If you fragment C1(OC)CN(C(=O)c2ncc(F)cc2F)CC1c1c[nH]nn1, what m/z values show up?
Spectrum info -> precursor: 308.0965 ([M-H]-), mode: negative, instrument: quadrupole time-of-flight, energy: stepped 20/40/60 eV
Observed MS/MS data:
- dominant, above 30% of base peak: 308.0975 [C13H12F2N5O2-]
- intermediate, 5-30%: 90.0359 105.0445 [C6H5N2-] 133.0458 161.0479 172.0463 189.0485 200.0614 201.0492 [C8H7F2N2O2-] 214.0434 228.0581 229.0606 256.0575 256.0650 257.0620 276.0718 [C12H8F2N5O-] 277.0965 [C12H12FN5O2-]
- minor, below 5%: 118.0401 [C6H4N3-] 137.0148
